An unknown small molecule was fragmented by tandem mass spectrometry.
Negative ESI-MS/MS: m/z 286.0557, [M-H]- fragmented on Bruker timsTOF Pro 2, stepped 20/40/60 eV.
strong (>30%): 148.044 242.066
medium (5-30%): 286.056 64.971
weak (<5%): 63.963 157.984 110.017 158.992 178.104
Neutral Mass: 287.0628
Precursor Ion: C12H13FNO4S-
Fragments: 242.066 C11H13FNO2S-, 148.044 C5H10NO2S-, 64.971 HO2S-
Neutral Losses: CO2 (carbon dioxide) to 242.066
Formula: C12H14FNO4S
Rdbe: 6
Groups: carboxylic acid; sulfonamide; benzene ring; aryl fluoride
Smiles: c1(F)cc(C(=O)O)cc(S(=O)(=O)N(CC)CC=C)c1
